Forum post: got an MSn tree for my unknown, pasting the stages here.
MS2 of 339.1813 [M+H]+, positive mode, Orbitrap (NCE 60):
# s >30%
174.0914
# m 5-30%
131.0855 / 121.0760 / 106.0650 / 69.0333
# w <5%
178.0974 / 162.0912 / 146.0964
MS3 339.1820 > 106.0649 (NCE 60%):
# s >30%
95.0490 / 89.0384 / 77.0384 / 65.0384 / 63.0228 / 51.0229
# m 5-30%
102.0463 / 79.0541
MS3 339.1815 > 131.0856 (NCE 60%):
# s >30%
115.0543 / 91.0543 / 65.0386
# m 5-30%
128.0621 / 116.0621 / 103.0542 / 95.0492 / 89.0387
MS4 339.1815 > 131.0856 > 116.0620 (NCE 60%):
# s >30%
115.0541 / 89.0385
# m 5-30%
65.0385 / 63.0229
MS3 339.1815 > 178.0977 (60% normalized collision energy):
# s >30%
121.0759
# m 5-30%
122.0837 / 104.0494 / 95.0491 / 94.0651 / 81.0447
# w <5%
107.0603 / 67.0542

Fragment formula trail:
C19H23N4O2+ -(C12H15N3O2)-> C7H8N+
C19H23N4O2+ -(C9H12N4O2)-> C10H11+ -(CH3)-> C9H8+
C19H23N4O2+ -(C10H11NO)-> C9H12N3O+
Formula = C19H22N4O2
Smiles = O=C(NCc1ccc(N2CCCC2=O)cc1)C1CCn2cncc2C1
